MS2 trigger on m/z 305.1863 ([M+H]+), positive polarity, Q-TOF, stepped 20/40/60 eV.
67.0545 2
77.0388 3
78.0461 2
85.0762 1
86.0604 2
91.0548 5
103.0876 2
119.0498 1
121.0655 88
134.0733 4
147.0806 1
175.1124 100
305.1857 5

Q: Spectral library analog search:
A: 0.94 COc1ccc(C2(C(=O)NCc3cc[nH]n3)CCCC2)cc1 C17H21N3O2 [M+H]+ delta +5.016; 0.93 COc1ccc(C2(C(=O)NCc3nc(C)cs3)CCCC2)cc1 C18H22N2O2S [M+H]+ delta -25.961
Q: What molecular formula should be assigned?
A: C17H24N2O3
Q: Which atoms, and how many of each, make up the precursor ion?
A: C17H25N2O3+
Q: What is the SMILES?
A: COc1ccc(C2(C(=O)NCCNC(C)=O)CCCC2)cc1
Q: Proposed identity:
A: N-(2-{[1-(4-methoxyphenyl)cyclopentyl]formamido}ethyl)acetamide
